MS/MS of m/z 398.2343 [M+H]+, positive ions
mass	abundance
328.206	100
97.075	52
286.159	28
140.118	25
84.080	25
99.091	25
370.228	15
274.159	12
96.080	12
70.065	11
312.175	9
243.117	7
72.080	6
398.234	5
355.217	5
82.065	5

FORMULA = C25H27N5
FRAGMENTS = 328.206 C24H26N+, 286.159 C21H20N+, 274.159 C20H20N+, 96.080 C6H10N+, 84.080 C5H10N+
SMILES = C1=Cc2ccccc2C(=C2CCN(CCCCc3nn[nH]n3)CC2)c2ccccc21
NAME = AT-56
INSTRUMENT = Orbitrap ID-X
COLLISION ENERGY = NCE 30%
